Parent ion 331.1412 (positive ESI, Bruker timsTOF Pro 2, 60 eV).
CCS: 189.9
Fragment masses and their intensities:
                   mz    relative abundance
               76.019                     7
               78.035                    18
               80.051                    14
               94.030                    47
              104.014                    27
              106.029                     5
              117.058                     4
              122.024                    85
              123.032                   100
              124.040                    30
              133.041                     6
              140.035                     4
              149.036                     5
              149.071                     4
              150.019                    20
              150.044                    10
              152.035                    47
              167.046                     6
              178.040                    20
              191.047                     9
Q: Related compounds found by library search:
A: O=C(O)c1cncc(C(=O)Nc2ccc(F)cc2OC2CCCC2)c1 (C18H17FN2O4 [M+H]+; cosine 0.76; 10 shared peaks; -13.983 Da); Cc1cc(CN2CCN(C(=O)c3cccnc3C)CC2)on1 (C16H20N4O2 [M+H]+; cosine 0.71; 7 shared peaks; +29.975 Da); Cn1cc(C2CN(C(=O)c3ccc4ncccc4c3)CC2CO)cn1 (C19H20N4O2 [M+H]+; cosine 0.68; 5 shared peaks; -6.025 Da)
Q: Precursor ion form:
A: [M+H]+
Q: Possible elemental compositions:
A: C16H18N4O4 (+3.4 ppm), C11H24FN2O6P (-5.1 ppm), C15H21F2N2O2P (+9.2 ppm); 56 CHNOPSFCl formulas within 10 ppm
Q: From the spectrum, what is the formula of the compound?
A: C16H18N4O4
Q: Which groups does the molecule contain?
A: carboxylic acid; amide; pyridine
Q: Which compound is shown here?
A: 5-{[1-(3-cyclopropyl-1,2,4-oxadiazol-5-yl)-2-methylpropyl]carbamoyl}pyridine-3-carboxylic acid
Q: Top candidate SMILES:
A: CC(C)C(NC(=O)c1cncc(C(=O)O)c1)c1nc(C2CC2)no1
